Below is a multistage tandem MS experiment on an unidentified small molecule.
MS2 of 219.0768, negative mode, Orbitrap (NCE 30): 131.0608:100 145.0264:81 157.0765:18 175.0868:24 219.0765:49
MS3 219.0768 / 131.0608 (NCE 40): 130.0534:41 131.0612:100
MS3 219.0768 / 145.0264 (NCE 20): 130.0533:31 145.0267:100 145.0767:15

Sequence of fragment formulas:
C11H11N2O3-, minus C3H4O3 gives C8H7N2-
Adduct	[M-H]-
Formula	C11H12N2O3
Smiles	Cc1nc2cc(C(=O)O)ccc2n1CCO
